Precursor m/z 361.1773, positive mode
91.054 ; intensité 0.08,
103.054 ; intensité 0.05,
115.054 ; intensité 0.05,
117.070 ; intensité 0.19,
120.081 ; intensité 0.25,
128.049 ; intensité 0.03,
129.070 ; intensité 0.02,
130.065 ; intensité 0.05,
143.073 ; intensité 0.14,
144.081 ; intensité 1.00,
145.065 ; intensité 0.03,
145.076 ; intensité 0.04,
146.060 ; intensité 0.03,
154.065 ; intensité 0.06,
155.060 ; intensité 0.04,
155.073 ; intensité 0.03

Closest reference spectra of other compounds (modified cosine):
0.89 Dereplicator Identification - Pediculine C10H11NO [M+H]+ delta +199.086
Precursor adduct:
[M+H]+
Which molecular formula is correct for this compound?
C20H20N6O
Parent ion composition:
C20H21N6O+
Characteristic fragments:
130.065 = indolylmethyl (quinolinium), 91.054 = benzyl/tropylium
Ring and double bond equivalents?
14
Tentative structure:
O=C(NCCc1c[nH]c2ccccc12)C(Cn1cnnn1)c1ccccc1
Instrument:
Orbitrap ID-X
Which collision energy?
NCE 60%
